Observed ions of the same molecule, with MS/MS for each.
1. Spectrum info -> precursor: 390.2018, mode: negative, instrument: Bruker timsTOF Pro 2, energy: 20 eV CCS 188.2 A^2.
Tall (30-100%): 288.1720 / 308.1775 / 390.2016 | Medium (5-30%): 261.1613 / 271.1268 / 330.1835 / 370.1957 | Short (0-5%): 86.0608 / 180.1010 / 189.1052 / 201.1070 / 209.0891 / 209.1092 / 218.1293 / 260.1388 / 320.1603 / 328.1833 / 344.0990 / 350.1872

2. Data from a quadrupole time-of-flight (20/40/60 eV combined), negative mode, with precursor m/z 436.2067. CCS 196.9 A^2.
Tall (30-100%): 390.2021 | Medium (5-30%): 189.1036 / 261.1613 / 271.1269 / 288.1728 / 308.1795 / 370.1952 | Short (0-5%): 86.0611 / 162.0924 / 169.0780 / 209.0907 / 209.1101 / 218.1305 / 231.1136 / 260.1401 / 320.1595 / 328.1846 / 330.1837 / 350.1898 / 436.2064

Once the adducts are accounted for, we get 391.2091 from 390.2018 as [M-H]-, 391.2085 from 436.2067 as [M+HCOO]-.
1. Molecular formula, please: C18H28F3N3O3
2. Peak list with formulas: from the [M-H]- precursor, 370.1957 C18H26F2N3O3-, 330.1835 C18H24N3O3-, 308.1775 C16H23FN3O2-, 288.1720 C16H22N3O2-, 261.1613 C15H21N2O2-
3. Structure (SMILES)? CCCC(=O)N1CCCC(C(=O)N2CC(NC(C)=O)CCC2C(F)(F)F)C1
4. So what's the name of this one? N-[1-(1-butanoylpiperidine-3-carbonyl)-6-(trifluoromethyl)piperidin-3-yl]acetamide
